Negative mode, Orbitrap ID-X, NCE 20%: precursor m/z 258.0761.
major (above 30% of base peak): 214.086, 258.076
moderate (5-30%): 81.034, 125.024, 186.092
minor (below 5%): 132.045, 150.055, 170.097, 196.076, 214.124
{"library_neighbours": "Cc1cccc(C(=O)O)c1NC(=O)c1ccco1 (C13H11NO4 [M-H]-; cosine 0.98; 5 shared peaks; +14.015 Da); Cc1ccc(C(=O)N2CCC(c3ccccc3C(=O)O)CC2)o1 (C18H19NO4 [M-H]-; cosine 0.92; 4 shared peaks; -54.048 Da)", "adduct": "[M-H]-", "candidate_formulas": "C9H13F4NO3 (+0.9 ppm), C9H14ClN5O2 (-0.9 ppm), C5H12F3N7S (+2.6 ppm), C14H13NO4 (-4.2 ppm), C8H18ClNO6 (+4.3 ppm); 11 CHNOPSFCl formulas within 5 ppm", "formula": "C14H13NO4", "precursor_ion": "C14H12NO4-", "fragments": "214.086 C13H12NO2-, 186.092 C12H12NO-, 81.034 C5H5O-", "smiles": "C(=O)(Nc1c(C)cccc1C(=O)O)c1ccoc1C"}
